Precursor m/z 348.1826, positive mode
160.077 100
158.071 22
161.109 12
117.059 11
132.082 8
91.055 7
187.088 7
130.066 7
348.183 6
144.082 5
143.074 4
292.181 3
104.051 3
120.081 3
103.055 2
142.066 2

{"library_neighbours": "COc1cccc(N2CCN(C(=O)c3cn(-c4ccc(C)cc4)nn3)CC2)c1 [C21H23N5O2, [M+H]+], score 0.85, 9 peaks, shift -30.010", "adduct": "[M+H]+", "candidate_formulas": "C12H23ClFN9 (+1.2 ppm), C20H21N5O (+2.1 ppm), C18H26N3O2P (-2.7 ppm), C9H27ClFN9S (-8.5 ppm); 40 CHNOPSFCl formulas within 10 ppm", "formula": "C20H21N5O", "fragments": "187.088 C11H11N2O+; 161.109 C10H13N2+; 160.077 C10H10NO+; 158.071 C9H8N3+; 132.082 C9H10N+; 130.066 C9H8N+; 117.059 C8H7N+; 91.055 C7H7+", "rdbe": "13", "smiles": "Cc1ccc(-n2cc(C(=O)N3CCN(c4ccccc4)CC3)nn2)cc1", "instrument": "Bruker timsTOF Pro 2", "collision_energy": "stepped 20/40/60 eV", "ccs": "192.9"}
